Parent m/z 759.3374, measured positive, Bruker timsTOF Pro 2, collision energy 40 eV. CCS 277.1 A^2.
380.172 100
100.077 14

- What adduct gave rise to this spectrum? [2M+H]+
- Assigned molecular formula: C20H21N5O3
- Are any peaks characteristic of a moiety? 100.077 = methylene-morpholinium
- Degree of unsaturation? 13
- Annotation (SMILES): c1(C(=O)Nc2ccc(NC(=O)CN3CCOCC3)cc2)n[nH]c2ccccc12
